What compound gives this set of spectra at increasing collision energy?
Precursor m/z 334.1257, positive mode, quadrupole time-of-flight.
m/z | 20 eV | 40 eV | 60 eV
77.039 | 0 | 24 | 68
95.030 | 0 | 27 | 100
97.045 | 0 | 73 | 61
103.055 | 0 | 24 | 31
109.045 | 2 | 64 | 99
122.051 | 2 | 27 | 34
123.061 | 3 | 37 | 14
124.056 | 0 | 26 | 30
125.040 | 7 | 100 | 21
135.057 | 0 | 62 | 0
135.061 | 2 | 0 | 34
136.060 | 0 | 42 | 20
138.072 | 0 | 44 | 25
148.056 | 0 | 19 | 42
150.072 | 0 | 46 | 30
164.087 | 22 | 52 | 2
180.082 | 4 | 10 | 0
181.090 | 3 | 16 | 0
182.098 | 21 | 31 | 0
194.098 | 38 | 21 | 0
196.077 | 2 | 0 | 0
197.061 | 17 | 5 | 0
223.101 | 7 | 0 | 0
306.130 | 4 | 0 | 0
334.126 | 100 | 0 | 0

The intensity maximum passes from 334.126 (C18H18F2NO3+) at low energy to 95.030 (C6H4F+) at high energy.
ADDUCT	[M+H]+
FRAGMENTS	197.061 C10H10FO3+; 194.098 C11H13FNO+; 182.098 C10H13FNO+; 181.090 C10H12FNO+; 164.087 C10H11FN+; 148.056 C9H7FN+; 138.072 C8H9FN+; 135.061 C9H8F+
FORMULA	C18H17F2NO3
SMILES	O=C(COc1ccccc1F)N1CCOC(c2ccc(F)cc2)C1
